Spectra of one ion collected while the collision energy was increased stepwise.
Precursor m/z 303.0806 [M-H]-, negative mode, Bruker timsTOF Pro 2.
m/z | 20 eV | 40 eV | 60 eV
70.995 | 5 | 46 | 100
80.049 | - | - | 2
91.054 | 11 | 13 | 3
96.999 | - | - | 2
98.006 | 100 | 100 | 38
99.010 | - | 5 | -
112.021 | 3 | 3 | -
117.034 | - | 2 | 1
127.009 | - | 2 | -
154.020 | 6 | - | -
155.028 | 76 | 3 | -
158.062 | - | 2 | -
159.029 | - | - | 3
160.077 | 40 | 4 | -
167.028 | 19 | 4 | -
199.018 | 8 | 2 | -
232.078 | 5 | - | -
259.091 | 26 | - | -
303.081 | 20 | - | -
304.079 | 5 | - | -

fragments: 259.091 C14H15N2OS-; 167.028 C7H7N2OS-; 160.077 C10H10NO-; 155.028 C6H7N2OS-; 98.006 C4H4NS-; 91.054 C7H7-
formula: C15H16N2O3S
smiles: Cc1ncsc1C(=O)N(CCc1ccccc1)CC(=O)O
